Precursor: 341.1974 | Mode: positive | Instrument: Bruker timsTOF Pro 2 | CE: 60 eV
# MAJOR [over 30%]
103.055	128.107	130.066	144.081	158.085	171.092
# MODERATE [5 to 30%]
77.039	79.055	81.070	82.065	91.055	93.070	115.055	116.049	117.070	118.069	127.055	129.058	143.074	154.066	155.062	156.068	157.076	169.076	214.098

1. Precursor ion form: [M+H]+
2. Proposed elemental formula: C19H24N4O2
3. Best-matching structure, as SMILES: O1CCC2(CCN(C(=O)NCCc3ccc(-n4cccn4)cc3)C2)C1
